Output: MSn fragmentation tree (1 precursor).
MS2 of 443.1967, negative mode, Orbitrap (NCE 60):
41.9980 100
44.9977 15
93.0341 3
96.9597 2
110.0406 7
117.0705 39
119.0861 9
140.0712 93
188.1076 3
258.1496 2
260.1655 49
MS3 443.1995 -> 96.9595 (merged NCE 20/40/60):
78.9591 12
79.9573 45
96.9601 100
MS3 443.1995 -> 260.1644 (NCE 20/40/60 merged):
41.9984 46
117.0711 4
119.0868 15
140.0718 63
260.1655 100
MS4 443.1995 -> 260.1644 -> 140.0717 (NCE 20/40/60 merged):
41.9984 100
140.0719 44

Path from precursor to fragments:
C24H28FN2O5- -(C8H6FNO3)-> C16H22NO2- -(C9H12)-> C7H10NO2-
adduct: [M+HCOO]-
formula: C23H27FN2O3
smiles: CCC(C(=O)NC1CCCC(OC(=O)Nc2ccc(F)cc2)C1)c1ccccc1
